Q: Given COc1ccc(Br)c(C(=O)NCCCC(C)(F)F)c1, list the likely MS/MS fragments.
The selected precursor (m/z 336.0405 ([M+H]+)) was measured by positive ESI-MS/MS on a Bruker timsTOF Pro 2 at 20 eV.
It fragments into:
- ++ (5-30%): 84.0810	336.0405
- +++ (30-100%): 212.9549	316.0340
CCS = 160.1
